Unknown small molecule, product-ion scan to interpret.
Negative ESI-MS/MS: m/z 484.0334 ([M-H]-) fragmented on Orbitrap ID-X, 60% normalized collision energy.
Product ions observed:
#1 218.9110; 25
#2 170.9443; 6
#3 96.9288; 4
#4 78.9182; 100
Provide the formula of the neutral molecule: C22H20BrN3O3S
Predicted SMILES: c1cc(S(=O)(=O)NN=C(C)c2ccc(NC(=O)c3ccccc3C)cc2)ccc1Br
